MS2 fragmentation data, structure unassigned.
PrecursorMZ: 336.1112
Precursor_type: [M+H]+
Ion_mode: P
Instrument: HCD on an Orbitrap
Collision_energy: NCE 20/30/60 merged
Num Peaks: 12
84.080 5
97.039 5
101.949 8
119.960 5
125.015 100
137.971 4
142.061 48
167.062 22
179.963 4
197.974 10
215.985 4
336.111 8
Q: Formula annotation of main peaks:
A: 167.062 C10H12Cl+; 142.061 C5H8N3O2+; 125.015 C7H6Cl+; 97.039 C4H5N2O+; 84.080 C5H10N+
Q: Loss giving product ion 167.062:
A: C6H7N3O3
Q: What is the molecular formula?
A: C16H18ClN3O3
Q: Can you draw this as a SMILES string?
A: CCCC(C(=O)NCc1cc(=O)[nH]c(=O)[nH]1)c1ccc(Cl)cc1
